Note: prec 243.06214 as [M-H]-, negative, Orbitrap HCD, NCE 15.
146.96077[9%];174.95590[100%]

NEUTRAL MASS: 244.0695
FORMULA: C9H12N2O6
